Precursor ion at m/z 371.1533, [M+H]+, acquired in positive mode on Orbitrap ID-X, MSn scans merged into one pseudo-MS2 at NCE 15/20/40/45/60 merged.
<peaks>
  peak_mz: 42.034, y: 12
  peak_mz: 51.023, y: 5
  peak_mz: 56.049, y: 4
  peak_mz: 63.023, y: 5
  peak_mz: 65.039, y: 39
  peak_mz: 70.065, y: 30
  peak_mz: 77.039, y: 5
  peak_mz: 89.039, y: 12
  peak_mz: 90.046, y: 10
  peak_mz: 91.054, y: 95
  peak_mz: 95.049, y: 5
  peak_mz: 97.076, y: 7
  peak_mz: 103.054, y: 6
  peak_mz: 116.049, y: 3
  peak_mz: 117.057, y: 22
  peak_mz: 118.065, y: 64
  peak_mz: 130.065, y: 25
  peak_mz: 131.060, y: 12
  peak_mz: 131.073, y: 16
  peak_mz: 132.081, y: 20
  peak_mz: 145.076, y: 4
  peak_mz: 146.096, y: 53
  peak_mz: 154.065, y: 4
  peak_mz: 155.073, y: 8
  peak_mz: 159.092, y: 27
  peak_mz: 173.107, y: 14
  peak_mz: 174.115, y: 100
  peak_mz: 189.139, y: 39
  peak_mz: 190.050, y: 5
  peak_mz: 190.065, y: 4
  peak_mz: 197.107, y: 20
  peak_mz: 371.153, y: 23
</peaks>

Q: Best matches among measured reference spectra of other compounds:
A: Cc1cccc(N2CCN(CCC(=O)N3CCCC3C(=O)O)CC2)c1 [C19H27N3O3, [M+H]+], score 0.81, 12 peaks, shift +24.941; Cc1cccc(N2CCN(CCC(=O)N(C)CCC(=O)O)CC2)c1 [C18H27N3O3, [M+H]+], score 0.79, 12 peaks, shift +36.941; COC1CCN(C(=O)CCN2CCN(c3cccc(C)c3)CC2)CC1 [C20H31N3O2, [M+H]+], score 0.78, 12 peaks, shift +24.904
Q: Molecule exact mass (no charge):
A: 370.1463
Q: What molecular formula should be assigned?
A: C19H22N4O2S
Q: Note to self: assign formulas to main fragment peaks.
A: 174.115 C11H14N2+; 118.065 C8H8N+; 91.054 C7H7+
Q: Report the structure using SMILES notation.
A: Cc1ccccc1N1CCN(CC2=NS(=O)(=O)c3ccccc3N2)CC1
